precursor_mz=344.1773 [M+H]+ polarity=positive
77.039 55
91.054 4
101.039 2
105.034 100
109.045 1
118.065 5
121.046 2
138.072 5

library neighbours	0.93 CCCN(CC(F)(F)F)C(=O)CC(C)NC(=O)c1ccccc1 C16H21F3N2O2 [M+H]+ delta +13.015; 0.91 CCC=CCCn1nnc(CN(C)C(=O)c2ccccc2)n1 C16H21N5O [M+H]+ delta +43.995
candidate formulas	C19H22FN3O2 (+1.2 ppm), C9H20F3N9O2 (+2.4 ppm), C14H28F2NO4P (-6.9 ppm); 41 CHNOPSFCl formulas within 10 ppm
formula	C19H22FN3O2
precursor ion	C19H23FN3O2+
groups	amide, tertiary amine, benzene ring, aryl fluoride
smiles	CN(C)C(CNC(=O)CNC(=O)c1ccccc1)c1cccc(F)c1
instrument	Bruker timsTOF Pro 2
collision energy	60 eV
ccs	179.8
